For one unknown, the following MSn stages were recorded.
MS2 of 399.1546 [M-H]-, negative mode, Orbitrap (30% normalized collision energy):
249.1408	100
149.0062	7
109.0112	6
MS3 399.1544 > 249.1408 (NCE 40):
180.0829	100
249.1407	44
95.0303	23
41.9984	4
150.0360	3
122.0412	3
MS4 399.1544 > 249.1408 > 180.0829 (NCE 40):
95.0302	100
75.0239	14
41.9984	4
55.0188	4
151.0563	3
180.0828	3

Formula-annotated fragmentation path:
C22H24FN2O2S- -(C8H6OS)-> C14H18FN2O- -(C4H7N)-> C10H11FNO-
1. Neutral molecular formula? C22H25FN2O2S
2. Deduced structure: CC1(C(=O)NCc2cccc(F)c2)CCCN(C(=O)CSc2ccccc2)C1
3. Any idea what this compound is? N-[(3-FLUOROPHENYL)METHYL]-3-METHYL-1-[2-(PHENYLSULFANYL)ACETYL]PIPERIDINE-3-CARBOXAMIDE
